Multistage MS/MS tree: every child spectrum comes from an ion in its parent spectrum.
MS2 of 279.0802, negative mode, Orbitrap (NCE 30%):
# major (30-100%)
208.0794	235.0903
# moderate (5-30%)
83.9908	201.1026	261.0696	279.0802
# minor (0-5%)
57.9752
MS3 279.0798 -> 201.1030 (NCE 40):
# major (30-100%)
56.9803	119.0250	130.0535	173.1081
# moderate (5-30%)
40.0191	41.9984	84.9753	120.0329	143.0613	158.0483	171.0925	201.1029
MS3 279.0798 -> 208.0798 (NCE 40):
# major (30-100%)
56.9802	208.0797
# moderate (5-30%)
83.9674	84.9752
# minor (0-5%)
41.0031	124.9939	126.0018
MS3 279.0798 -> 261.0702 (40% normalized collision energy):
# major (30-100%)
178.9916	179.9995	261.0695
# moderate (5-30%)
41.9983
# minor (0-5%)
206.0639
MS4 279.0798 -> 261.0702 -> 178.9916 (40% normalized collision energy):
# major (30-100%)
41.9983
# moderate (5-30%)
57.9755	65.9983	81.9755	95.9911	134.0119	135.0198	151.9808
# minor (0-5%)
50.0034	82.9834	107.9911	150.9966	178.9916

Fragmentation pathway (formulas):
C13H15N2O3S- -(C2HNO2)-> C11H14NOS-
C13H15N2O3S- -(H2O)-> C13H13N2O2S- -(C6H10)-> C7H3N2O2S-
1. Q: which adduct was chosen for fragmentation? [M-H]-
2. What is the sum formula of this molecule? C13H16N2O3S
3. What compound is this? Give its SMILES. O=C(O)C1CC2CCCCC2N1C(=O)c1cscn1
